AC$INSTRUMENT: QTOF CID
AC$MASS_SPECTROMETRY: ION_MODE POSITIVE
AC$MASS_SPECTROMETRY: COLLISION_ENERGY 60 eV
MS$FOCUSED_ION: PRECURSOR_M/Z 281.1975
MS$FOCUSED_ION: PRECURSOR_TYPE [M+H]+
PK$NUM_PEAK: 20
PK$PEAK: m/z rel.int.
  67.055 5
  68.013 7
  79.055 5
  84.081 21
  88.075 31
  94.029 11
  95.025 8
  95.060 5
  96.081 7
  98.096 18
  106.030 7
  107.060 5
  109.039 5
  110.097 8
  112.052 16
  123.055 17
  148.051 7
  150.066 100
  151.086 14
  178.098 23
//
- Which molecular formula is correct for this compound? C14H24N4O2
- Proposed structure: c1(OCC)cc(NC2CCN(CCOC)CC2)ncn1
